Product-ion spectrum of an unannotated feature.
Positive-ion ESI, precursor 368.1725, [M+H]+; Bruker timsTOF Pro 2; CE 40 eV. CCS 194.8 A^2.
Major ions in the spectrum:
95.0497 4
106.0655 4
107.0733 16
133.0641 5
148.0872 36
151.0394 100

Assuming [M+H]+, subtracting the adduct gives 368.1725 - 1.0073 = 367.1652 Da for the neutral.
Of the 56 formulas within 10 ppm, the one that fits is C19H21N5O3 (+2.1 ppm, RDBE 12).
Going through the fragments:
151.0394 C8H7O3+, loss of C11H15N5
133.0641 C9H9O+, loss of C10H13N5O2
107.0733 C7H9N+, loss of C12H13N4O3
106.0655 C7H8N+, loss of C12H14N4O3
95.0497 C6H7O+, loss of C13H15N5O2
Correct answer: COc1ccc(C(=O)Nc2cc(-n3cnnn3)ccc2C)c(OC(C)C)c1 with formula C19H21N5O3
